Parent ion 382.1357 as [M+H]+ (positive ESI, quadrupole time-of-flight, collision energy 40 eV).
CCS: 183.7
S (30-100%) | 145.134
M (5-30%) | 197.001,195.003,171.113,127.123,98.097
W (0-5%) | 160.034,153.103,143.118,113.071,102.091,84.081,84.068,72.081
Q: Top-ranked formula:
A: C18H24ClN3O2S
Q: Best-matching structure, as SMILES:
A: Cc1c(CNC(=O)N2CCN(CC(C)O)CC2)sc2ccc(Cl)cc12
